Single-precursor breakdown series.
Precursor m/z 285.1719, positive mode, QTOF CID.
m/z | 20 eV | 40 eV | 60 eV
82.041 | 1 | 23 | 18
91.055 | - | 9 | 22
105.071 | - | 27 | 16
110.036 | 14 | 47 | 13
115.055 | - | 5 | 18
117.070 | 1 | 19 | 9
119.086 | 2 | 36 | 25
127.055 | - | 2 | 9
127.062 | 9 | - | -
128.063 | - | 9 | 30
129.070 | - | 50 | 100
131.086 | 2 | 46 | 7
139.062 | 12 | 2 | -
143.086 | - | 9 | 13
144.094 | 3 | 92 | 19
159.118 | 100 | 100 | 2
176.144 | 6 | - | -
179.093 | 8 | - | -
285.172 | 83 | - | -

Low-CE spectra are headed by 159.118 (C12H15+); high-CE spectra are headed by 129.070 (C10H9+).
- Adduct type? [M+H]+
- Assign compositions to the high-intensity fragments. 159.118 C12H15+, 144.094 C11H12+, 143.086 C11H11+, 139.062 C5H7N4O+, 131.086 C10H11+, 129.070 C10H9+, 128.063 C10H8+, 119.086 C9H11+
- MolecularFormula: C16H20N4O
- Structure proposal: Cc1ccc(C2CCCN2C(=O)Cc2nc[nH]n2)cc1C
